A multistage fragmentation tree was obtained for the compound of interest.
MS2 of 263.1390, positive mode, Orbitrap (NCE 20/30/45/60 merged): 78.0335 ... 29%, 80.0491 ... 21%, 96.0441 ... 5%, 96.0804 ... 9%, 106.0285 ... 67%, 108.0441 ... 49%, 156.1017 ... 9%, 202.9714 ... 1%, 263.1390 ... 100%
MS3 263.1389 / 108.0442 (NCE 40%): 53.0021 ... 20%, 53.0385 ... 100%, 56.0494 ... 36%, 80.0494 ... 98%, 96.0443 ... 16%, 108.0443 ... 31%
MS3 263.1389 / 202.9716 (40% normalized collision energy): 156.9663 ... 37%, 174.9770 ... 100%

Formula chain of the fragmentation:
C14H19N2O3+, minus C8H13NO2 gives C6H6NO+
Adduct: [M+H]+
Formula: C14H18N2O3
Smiles: O=C(O)CCC1CCCN(C(=O)c2cccnc2)C1
